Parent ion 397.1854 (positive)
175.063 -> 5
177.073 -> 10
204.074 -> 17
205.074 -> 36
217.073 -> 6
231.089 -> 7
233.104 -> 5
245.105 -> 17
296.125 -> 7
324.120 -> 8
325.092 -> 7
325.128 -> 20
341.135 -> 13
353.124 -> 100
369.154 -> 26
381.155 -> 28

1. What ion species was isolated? [M+H]+
2. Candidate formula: C19H23F3N4O2
3. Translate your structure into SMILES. COc1cc2nc(N3CCC(C(F)(F)F)C4(CCC4)C3)nc(N)c2cc1OC
4. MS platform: Bruker timsTOF Pro 2
5. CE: 60 eV
6. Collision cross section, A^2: 193.5
